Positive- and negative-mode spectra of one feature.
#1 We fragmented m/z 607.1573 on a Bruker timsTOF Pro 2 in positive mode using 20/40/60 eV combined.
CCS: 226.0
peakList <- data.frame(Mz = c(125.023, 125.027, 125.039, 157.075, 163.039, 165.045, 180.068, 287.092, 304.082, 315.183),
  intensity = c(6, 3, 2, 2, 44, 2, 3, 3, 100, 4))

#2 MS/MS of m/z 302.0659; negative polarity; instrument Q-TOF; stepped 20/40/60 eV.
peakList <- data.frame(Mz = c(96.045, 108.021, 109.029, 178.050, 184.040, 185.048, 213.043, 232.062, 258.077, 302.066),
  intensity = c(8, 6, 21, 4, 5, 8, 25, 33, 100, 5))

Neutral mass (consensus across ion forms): 303.0750 from 607.1573 as [2M+H]+, 303.0732 from 302.0659 as [M-H]-
MolecularFormula: C15H13NO6
Which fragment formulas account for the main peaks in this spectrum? from the [2M+H]+ precursor, 304.082 C15H14NO6+; 163.039 C9H7O3+; 125.023 C6H5O3+
Which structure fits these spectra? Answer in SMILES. c1(C(=O)O)ccc(CNC(=O)c2cccc3c2OCCO3)o1
